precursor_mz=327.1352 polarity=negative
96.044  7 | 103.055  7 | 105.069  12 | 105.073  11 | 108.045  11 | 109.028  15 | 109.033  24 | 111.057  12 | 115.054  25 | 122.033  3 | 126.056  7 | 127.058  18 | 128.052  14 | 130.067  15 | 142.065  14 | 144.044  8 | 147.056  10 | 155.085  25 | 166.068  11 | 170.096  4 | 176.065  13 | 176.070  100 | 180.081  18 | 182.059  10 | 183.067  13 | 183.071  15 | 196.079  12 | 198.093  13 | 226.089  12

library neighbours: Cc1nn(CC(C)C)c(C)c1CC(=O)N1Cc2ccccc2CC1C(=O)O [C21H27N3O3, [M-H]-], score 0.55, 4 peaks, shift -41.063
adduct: [M-H]-
candidate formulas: C18H20N2O4 (+0.5 ppm), C12H29N2O2PS2 (+5.1 ppm), C16H19F3N2O2 (+8.0 ppm); 52 CHNOPSFCl formulas within 10 ppm
formula: C18H20N2O4
smiles: Cc1noc(C)c1C(C)C(=O)N1Cc2ccccc2CC1C(=O)O
instrument: Bruker timsTOF Pro 2
collision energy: 60 eV
ccs: 179.1
